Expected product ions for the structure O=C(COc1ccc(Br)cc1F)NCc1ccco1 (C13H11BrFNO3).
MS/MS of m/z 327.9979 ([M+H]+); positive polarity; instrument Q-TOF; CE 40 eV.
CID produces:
strong (>30%): 81.034 [C5H5O+]
medium (5-30%): 96.046 124.032 [C7H5FO+] 124.038 [C6H6NO2+] 202.949
weak (<5%): 98.061 [C5H8NO+] 138.090 153.061 156.950 174.954 [C6H5BrF+] 184.961
